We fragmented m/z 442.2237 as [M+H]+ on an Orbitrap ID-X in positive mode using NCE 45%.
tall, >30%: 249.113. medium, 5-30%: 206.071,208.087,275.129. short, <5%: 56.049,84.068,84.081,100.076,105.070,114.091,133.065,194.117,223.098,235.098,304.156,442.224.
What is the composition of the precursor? C26H28N5O2+
Suggest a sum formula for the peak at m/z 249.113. C15H13N4+
What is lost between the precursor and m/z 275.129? C9H13NO2
Which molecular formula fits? C26H27N5O2
double_bond_equivalents: 16
What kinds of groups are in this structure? alcohol, tertiary amine, aniline nitrogen, benzene ring, pyridine, piperazine, pyrimidine
What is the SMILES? c12ccccc1c(N1CCN(CC(O)COc3ccccc3)CC1)nc(-c1cccnc1)n2
